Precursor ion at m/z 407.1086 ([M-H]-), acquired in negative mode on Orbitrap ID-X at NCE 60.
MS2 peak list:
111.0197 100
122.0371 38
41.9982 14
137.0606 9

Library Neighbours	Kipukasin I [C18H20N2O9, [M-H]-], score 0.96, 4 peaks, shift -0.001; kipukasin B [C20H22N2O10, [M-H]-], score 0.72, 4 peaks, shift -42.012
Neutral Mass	408.1169
Candidate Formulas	C10H23F2N6O5PS (+0.6 ppm), C16H25ClF4O3S (+2.4 ppm), C18H20N2O9 (-2.5 ppm); 100 CHNOPSFCl formulas within 5 ppm
Formula	C18H20N2O9
Fragments	122.0371 C7H6O2-; 111.0197 C4H3N2O2-; 41.9982 CNO-
Class	Nucleosides, nucleotides, and analogues > Pyrimidine nucleosides
Smiles	COc1cc(O)cc(C)c1C(=O)OC1C(O)C(CO)OC1n1ccc(=O)[nH]c1=O
Name	Kipukasin H
Reported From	Aspergillus versicolor
